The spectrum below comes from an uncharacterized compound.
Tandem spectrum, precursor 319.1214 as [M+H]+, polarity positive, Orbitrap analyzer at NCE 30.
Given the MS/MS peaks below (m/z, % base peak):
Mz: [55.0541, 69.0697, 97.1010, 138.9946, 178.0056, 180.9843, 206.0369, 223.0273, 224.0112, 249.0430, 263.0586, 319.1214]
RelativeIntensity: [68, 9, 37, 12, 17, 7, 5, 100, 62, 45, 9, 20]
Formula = C17H19ClN2O2
Smiles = CC1CCCC(C)N1C(=O)c1cc(-c2ccccc2Cl)on1
Name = 1-{[5-(2-chlorophenyl)-3-isoxazolyl]carbonyl}-2,6-dimethylpiperidine
